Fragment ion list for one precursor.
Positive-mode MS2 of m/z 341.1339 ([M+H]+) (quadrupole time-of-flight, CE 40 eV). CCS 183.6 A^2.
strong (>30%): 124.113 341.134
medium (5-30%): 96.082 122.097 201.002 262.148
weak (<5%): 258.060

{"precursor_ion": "C16H22FN2O3S+", "formula": "C16H21FN2O3S", "name": "2-fluoro-5-methanesulfonyl-N-(octahydroindolizin-1-yl)benzamide", "smiles": "CS(=O)(=O)c1ccc(F)c(C(=O)NC2CCN3CCCCC23)c1"}
